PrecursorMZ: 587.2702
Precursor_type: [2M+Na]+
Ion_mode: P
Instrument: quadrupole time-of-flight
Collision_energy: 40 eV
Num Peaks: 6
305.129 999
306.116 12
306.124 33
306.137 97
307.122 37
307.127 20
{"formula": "C14H22N2O2S"}
